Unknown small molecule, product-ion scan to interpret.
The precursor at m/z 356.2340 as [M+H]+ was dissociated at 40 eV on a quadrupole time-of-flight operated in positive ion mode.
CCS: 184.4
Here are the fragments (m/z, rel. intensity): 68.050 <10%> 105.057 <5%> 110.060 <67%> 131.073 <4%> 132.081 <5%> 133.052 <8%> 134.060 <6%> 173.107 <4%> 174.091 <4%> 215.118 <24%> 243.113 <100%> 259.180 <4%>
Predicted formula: C21H29N3O2
In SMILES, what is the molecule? Cc1ccc(C(=O)N2CC(C)CC(C)C2)cc1NCc1c(C)noc1C
